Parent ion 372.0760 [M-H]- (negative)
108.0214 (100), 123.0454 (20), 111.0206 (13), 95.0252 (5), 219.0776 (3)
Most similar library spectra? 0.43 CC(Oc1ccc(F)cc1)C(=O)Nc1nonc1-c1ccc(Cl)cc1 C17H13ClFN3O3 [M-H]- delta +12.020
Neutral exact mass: 373.0829
Candidate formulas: C18H16ClN3O4 (+0.9 ppm), C12H18ClF2N3O6 (-5.2 ppm), C8H19F4N5O3S2 (-8.8 ppm); 141 CHNOPSFCl formulas within 10 ppm
Which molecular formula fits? C18H16ClN3O4
Neutral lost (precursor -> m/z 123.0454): C11H8ClN3O2
Give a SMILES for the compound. COc1ccccc1OC(C)C(=O)Nc1nonc1-c1ccc(Cl)cc1
Assigned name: N-[4-(4-chlorophenyl)-1,2,5-oxadiazol-3-yl]-2-(2-methoxyphenoxy)propanamide
Which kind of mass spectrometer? Bruker timsTOF Pro 2
Which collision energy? 40 eV
Collision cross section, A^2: 180.9
